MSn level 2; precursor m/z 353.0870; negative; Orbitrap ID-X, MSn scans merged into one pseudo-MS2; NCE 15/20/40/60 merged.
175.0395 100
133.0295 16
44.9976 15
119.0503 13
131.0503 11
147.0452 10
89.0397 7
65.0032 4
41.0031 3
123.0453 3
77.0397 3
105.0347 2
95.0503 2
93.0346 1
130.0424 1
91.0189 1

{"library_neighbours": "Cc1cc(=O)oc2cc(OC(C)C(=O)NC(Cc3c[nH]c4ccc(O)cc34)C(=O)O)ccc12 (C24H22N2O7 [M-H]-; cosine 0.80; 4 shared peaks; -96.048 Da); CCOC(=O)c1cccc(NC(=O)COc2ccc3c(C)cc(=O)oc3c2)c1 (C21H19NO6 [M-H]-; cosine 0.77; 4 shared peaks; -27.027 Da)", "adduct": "[M+HCOO]-", "formula": "C15H16O7", "groups": "alcohol; glycoside; benzene ring", "smiles": "C1(Oc2ccc3c(C)cc(=O)oc3c2)OCC(O)C(O)C1O"}
